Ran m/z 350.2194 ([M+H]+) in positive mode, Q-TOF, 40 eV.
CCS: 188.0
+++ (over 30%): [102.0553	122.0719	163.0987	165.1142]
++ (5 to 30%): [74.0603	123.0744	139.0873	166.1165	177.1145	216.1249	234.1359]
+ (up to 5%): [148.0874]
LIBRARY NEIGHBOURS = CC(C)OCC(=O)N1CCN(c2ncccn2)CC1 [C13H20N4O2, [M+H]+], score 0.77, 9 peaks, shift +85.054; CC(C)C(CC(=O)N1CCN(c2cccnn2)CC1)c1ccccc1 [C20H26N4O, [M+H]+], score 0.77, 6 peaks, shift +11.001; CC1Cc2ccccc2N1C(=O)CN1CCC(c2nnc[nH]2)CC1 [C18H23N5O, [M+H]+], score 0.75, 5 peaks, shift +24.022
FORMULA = C17H27N5O3
PRECURSOR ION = C17H28N5O3+
FRAGMENTS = 234.1359 C11H16N5O+; 165.1142 C8H13N4+; 163.0987 C8H11N4+; 122.0719 C6H8N3+; 102.0553 C4H8NO2+
SMILES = COC(=O)CN(CC(=O)N1CCN(c2ncccn2)CC1)C(C)(C)C
